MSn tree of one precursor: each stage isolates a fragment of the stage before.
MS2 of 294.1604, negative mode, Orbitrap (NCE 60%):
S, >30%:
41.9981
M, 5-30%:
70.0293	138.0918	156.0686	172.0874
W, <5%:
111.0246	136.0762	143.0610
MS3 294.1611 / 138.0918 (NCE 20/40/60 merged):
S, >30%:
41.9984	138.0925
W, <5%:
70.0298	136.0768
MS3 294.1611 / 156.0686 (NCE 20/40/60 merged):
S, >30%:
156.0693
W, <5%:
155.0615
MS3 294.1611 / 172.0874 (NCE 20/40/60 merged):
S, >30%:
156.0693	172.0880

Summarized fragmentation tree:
C18H20N3O-, minus C10H8N2 gives C8H12NO-
C18H20N3O-, minus C8H12NO gives C10H8N2-
C18H20N3O-, minus C8H10O gives C10H10N3-
1. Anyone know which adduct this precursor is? [M-H]-
2. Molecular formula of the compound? C18H21N3O
3. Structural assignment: O=C(NCc1ccc(-c2cnc[nH]2)cc1)C1CC12CCCC2
